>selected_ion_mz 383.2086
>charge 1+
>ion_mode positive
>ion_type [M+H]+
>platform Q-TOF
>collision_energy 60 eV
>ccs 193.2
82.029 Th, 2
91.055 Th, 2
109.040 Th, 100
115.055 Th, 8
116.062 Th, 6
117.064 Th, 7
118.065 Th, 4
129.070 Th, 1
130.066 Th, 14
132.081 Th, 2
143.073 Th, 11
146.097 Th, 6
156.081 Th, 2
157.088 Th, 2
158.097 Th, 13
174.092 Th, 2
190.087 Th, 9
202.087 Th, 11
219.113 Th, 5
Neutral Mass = 382.2005
Precursor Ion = C21H27N4O3+
Fragments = 202.087 C12H12NO2+, 158.097 C11H12N+, 143.073 C10H9N+, 130.066 C9H8N+, 109.040 C5H5N2O+
Diagnostic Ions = 91.055 = benzyl/tropylium
Formula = C21H26N4O3
Smiles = Cc1c(C(=O)N2CCc3c(cccc3N3CCOC3=O)C2)cnn1C(C)(C)C
